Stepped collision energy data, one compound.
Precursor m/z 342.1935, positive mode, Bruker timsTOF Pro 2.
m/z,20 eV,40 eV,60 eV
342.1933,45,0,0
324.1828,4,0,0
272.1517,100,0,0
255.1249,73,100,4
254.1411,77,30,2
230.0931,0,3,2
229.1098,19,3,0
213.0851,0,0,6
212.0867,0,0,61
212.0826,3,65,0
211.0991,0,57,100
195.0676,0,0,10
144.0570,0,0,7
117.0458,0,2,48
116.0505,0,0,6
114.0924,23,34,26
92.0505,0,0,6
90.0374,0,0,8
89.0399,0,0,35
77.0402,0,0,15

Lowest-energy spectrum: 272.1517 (C14H18N5O+) on top. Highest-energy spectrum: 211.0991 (C12H11N4+) on top.
Precursor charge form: [M+H]+. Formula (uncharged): C18H23N5O2. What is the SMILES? CC(C)C(=O)NCCNC(=O)c1nc(C2CC2)n(-c2ccccc2)n1.
